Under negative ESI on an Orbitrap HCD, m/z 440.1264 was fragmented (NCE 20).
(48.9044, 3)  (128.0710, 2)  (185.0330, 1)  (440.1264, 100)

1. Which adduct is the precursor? [M-H]-
2. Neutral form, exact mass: 441.1334
3. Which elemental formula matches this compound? C20H22F3N3O3S
4. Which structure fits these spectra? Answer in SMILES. CCOC(=O)C1CCN(C(=O)Cc2csc(Nc3cccc(C(F)(F)F)c3)n2)CC1
